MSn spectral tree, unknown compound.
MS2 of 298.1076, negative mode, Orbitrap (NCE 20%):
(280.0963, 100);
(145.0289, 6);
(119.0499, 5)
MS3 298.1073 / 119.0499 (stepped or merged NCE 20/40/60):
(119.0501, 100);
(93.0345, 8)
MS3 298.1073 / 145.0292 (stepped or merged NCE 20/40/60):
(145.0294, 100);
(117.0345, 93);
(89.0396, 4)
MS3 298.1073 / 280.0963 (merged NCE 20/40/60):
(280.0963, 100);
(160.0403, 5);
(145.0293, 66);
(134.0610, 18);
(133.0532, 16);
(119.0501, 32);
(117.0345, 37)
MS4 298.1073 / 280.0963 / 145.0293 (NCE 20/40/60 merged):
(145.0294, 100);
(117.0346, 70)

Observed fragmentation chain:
C17H16NO4-, minus C9H9NO3 gives C8H7O-
C17H16NO4-, minus C8H11NO2 gives C9H5O2-
C17H16NO4-, minus H2O gives C17H14NO3-, minus C8H9NO gives C9H5O2-
Question: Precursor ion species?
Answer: [M-H]-
Question: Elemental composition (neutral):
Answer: C17H17NO4
Question: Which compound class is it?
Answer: Cinnamic acids and derivatives / Hydroxycinnamic acids and derivatives
Question: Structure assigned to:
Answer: N-trans-p-Coumaroyloctopamine
Question: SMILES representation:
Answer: O=C(C=Cc1ccc(O)cc1)NCC(O)c1ccc(O)cc1
